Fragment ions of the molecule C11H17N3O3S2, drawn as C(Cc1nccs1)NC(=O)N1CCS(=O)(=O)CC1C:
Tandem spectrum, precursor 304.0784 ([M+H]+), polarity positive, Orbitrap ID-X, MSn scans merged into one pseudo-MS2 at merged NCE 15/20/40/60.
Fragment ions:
(54.0338; 39)[C3H4N+]  (57.9871; 63)[C2H2S+]  (58.9950; 815)[C2H3S+]  (99.0137; 176)[C4H5NS+]  (112.0215; 874)[C5H6NS+]  (155.0274; 1000)[C6H7N2OS+]  (304.0788; 76)[C11H18N3O3S2+]
